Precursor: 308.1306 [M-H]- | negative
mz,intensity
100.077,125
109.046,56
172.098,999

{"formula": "C16H20FNO4", "fragments": "172.098 C8H14NO3-; 109.046 C7H6F-; 100.077 C5H10NO-", "smiles": "O=C(O)CCN(C(=O)Cc1ccc(F)cc1)C1CCOCC1", "instrument": "Bruker timsTOF Pro 2", "collision_energy": "40 eV", "ccs": "176.7"}
